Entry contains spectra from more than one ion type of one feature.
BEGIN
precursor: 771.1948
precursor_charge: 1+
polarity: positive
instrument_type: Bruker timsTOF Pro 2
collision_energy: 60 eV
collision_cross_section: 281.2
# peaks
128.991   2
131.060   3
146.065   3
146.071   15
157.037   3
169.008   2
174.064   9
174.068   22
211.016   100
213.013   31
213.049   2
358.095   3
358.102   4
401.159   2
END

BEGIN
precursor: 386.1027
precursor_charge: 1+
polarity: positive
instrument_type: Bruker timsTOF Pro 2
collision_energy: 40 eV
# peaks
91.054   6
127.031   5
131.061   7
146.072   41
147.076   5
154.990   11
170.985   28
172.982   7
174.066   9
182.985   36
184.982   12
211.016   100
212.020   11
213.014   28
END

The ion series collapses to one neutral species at 385.0938 from 771.1948 as [2M+H]+, 385.0954 from 386.1027 as [M+H]+.
1. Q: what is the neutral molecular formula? C18H16ClN5O3
2. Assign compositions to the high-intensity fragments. from the [2M+H]+ precursor, 211.016 C10H8ClO3+
3. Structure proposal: Cc1c(NC(=O)c2cc(Cl)c3c(c2)OCCCO3)cccc1-n1cnnn1
